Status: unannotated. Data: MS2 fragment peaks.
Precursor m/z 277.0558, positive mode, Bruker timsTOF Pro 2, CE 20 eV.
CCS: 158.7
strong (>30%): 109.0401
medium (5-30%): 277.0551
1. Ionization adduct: [M+H]+
2. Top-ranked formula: C12H9FN4OS
3. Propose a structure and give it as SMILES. Cn1cc(C(=O)Nc2nc3ccc(F)cc3s2)cn1
